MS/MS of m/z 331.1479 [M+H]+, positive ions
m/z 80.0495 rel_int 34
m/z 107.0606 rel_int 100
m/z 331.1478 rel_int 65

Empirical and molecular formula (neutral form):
C18H22N2O2S
Label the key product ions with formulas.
107.0606 C6H7N2+; 80.0495 C5H6N+
Structure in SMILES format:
c1(S(=O)(=O)NCc2ccncc2)ccc(C2CCCCC2)cc1
MS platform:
Bruker timsTOF Pro 2
Collision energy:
20/40/60 eV combined
Collision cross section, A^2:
193.2
